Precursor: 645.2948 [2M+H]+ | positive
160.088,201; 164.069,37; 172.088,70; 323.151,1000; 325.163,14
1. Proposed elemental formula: C18H18N4O2
2. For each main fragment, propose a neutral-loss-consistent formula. 323.151 C18H19N4O2+; 172.088 C10H10N3+; 164.069 C9H10NO2+; 160.088 C9H10N3+
3. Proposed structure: Cn1c(CNc2cccc3c2OCCO3)nnc1-c1ccccc1
4. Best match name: N-[(4-methyl-5-phenyl-4H-1,2,4-triazol-3-yl)methyl]-2,3-dihydro-1,4-benzodioxin-5-amine
5. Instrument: Bruker timsTOF Pro 2
6. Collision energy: 40 eV
7. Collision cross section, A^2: 252.4
